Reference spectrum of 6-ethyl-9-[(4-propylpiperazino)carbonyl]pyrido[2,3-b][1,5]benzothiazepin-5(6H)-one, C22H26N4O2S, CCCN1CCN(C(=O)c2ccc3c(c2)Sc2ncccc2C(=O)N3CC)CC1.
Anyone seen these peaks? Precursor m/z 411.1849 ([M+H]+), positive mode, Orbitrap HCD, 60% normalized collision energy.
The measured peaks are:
strong (>30%): 212.0169 227.0269 255.0222 255.0581 283.0534
medium (5-30%): 184.0211 199.0319 200.0159 202.0317 227.0638 251.0810
weak (<5%): 172.0211 183.0547 212.0805 213.0000 213.0237 223.0499 254.0139
